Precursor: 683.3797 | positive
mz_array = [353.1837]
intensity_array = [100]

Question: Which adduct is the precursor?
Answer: [2M+Na]+
Question: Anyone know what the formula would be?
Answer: C19H26N2O3
Question: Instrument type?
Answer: Bruker timsTOF Pro 2
Question: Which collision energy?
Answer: 40 eV
Question: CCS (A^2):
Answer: 269.6
